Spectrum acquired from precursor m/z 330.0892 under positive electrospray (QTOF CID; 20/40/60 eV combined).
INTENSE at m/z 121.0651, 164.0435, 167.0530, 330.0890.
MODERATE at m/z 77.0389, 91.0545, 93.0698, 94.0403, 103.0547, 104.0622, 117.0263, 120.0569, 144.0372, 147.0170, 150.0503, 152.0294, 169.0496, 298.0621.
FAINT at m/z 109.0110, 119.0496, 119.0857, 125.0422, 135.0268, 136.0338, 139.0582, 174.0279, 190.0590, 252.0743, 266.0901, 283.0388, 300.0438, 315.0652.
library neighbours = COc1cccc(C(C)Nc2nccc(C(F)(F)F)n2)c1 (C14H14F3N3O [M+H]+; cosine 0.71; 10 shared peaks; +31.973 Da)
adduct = [M+H]+
candidate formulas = C14H14F3N3OS (+2.9 ppm), C12H16F4NO3P (+4.7 ppm), C14H12ClN7O (+8.3 ppm), C11H10F3N7O2 (-8.8 ppm); 74 CHNOPSFCl formulas within 10 ppm
formula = C14H14F3N3OS
name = N-[1-(4-methanesulfinylphenyl)ethyl]-4-(trifluoromethyl)pyrimidin-2-amine
smiles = CC(Nc1nccc(C(F)(F)F)n1)c1ccc(S(C)=O)cc1
